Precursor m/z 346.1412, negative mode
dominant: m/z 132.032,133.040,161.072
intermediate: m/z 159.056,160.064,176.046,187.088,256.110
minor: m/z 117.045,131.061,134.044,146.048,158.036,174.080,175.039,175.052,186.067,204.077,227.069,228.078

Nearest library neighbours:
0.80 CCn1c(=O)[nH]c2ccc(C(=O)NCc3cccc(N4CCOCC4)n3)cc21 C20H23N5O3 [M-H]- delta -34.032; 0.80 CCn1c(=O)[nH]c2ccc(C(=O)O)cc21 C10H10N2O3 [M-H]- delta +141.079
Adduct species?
[M-H]-
What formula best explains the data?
C17H21N3O5
What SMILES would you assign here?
c1cc2[nH]c(=O)n(CC)c2cc1C(=O)NC1(CC(=O)O)CCOCC1
Instrument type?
Bruker timsTOF Pro 2
CE:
60 eV
CCS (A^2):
186.5
